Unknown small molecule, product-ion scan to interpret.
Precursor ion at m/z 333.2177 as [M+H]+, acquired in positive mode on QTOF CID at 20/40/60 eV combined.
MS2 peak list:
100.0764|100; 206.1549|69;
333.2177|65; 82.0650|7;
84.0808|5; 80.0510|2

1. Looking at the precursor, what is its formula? C19H29N2O3+
2. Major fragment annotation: 206.1549 C13H20NO+, 100.0764 C5H10NO+, 84.0808 C5H10N+, 82.0650 C5H8N+
3. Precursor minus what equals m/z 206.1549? C6H9NO2
4. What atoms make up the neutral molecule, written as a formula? C19H28N2O3
5. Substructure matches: amide; secondary amine; benzene ring; piperidine; morpholine
6. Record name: (2R,3S)-3-[4-(3,4-dimethylphenoxy)piperidine-1-carbonyl]-2-methylmorpholine
7. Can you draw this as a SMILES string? N1CCOC(C)C1C(=O)N1CCC(Oc2ccc(C)c(C)c2)CC1
